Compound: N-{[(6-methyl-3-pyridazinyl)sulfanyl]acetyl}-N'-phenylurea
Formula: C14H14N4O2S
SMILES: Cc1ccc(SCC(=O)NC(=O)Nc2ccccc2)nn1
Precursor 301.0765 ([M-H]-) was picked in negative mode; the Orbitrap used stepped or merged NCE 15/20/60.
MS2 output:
strong (>30%): 182.0390 [C7H8N3OS-]
medium (5-30%): 41.9981 [CNO-] 72.9748 [C2HOS-] 108.0561 301.0768
weak (<5%): 105.0452 [C6H5N2-] 125.0171 [C5H5N2S-]
